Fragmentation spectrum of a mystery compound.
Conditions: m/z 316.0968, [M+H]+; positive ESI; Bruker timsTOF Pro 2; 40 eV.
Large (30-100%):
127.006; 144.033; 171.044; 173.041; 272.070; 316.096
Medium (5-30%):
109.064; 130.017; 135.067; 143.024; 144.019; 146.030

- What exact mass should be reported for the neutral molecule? 315.0887
- Give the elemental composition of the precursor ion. C15H15ClN5O+
- Fragment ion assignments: 272.070 C13H11ClN5+; 171.044 C6H8ClN4+; 144.033 C5H7ClN3+; 135.067 C6H7N4+; 130.017 C4H5ClN3+
- What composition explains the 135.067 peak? C6H7N4+
- what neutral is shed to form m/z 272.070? C2H4O
- What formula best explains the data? C15H14ClN5O
- Index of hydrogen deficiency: 11
- What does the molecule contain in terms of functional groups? aniline nitrogen; nitrile; benzene ring; morpholine; pyrimidine; aryl chloride
- Structure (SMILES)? N#Cc1cccc(C2CN(c3ncnc(N)c3Cl)CCO2)c1
